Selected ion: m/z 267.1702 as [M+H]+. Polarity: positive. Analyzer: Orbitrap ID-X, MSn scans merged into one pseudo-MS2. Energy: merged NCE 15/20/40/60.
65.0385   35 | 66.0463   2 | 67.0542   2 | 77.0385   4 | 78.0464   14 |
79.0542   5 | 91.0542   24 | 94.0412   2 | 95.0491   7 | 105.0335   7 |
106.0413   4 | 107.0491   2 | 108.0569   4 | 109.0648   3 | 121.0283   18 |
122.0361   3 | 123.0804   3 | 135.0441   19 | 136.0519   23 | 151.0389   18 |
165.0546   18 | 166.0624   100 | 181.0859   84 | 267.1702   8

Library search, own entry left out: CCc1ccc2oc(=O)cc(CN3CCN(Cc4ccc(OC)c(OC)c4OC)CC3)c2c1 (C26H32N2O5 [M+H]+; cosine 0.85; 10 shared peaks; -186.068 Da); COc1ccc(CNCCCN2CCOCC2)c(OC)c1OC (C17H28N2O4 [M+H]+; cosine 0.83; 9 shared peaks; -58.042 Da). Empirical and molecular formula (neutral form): C14H22N2O3. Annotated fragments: 181.0859 C10H13O3+, 166.0624 C9H10O3+, 65.0385 C5H5+. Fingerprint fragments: 91.0542 = benzyl/tropylium, 77.0385 = phenyl. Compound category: Benzenoids > Benzene and substituted derivatives > Phenylmethylamines. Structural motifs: methoxy, secondary amine, tertiary amine, benzene ring, piperazine. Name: Trimetazidine. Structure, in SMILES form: C1CNCCN1Cc1ccc(OC)c(OC)c1OC.
